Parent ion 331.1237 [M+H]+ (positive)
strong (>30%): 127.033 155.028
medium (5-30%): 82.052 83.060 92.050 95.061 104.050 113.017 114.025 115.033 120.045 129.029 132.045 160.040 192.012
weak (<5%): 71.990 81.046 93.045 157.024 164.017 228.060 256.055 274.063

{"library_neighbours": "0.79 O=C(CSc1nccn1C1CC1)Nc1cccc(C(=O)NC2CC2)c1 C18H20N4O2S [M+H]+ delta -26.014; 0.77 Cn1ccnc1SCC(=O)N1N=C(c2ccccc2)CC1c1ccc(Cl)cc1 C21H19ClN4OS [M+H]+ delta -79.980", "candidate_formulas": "C16H18N4O2S (+4.2 ppm), C13H14N8O3 (-7.5 ppm), C15H17F3N2O3 (-8.2 ppm), C13H24F2O3S2 (+8.9 ppm); 65 CHNOPSFCl formulas within 10 ppm", "formula": "C16H18N4O2S", "smiles": "Cn1ccnc1SCC(=O)Nc1cccc(C(=O)NC2CC2)c1", "instrument": "Bruker timsTOF Pro 2", "collision_energy": "40 eV", "ccs": "176.4"}
